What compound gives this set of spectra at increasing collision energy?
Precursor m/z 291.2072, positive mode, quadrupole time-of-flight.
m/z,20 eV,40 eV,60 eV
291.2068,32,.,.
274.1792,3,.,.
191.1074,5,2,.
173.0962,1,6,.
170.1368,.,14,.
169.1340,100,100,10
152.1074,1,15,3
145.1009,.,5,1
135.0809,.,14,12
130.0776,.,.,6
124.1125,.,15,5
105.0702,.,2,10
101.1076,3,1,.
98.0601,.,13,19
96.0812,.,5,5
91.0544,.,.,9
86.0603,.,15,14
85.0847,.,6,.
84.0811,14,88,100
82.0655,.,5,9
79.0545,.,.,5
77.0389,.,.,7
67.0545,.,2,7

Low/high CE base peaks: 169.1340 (C9H17N2O+) / 84.0811 (C5H10N+).
{"adduct": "[M+H]+", "fragments": "169.1340 C9H17N2O+, 152.1074 C9H14NO+, 135.0809 C9H11O+, 124.1125 C8H14N+, 105.0702 C8H9+, 98.0601 C5H8NO+, 86.0603 C4H8NO+, 84.0811 C5H10N+", "formula": "C17H26N2O2", "smiles": "Cc1ccc(OCCCC(=O)N2CCCC(N)C2)cc1C", "name": "1-(3-aminopiperidin-1-yl)-4-(3,4-dimethylphenoxy)butan-1-one"}
